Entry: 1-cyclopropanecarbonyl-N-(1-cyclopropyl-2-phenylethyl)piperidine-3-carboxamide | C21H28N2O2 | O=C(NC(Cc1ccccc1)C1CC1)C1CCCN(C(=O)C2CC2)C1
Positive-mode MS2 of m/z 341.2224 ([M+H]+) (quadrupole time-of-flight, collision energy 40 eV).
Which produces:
strong (>30%): 84.0812 [C5H10N+] 91.0549 [C7H7+] 112.0765 [C6H10NO+]
medium (5-30%): 117.0708 [C9H9+] 119.0499 [C8H7O+] 129.1029 [C6H13N2O+] 145.1019 [C11H13+] 152.1077 [C9H14NO+] 180.1030 [C10H14NO2+]
weak (<5%): 69.0341 [C4H5O+] 160.0755 [C10H10NO+]
